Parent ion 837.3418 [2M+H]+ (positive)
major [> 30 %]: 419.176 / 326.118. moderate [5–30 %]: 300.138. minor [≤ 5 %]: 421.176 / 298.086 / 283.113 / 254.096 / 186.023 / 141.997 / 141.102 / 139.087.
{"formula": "C20H26N4O4S", "smiles": "c1ccccc1NC(=O)NCC1CCCCN1S(=O)(=O)c1cnccc1OCC", "name": "3-({1-[(4-ethoxypyridin-3-yl)sulfonyl]piperidin-2-yl}methyl)-1-phenylurea", "instrument": "Bruker timsTOF Pro 2", "collision_energy": "stepped 20/40/60 eV", "ccs": "270.6"}
